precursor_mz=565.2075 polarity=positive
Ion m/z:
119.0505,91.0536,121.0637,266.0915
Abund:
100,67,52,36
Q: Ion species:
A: [2M+H]+
Q: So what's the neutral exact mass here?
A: 282.1004
Q: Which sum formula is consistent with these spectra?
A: C16H14N2O3
Q: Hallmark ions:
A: 91.0536 = benzyl/tropylium
Q: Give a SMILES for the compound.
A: NC(=O)c1cccc(NC(=O)C2COc3ccccc32)c1
Q: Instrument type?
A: Bruker timsTOF Pro 2
Q: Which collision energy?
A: 60 eV
Q: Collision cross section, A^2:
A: 233.7
